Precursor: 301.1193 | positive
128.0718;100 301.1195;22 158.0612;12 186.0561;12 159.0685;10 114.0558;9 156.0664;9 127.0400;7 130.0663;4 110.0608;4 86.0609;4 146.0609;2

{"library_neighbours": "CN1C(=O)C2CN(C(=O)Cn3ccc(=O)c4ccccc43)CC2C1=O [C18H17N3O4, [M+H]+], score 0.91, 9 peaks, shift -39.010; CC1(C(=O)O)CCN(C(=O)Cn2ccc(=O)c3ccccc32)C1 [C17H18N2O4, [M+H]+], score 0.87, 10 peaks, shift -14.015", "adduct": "[M+H]+", "neutral_mass": "300.1110", "formula": "C16H16N2O4", "rdbe": "10", "smiles": "O=C(O)C1CCN(C(=O)Cn2ccc(=O)c3ccccc32)C1", "instrument": "Bruker timsTOF Pro 2", "collision_energy": "40 eV", "ccs": "166.7"}
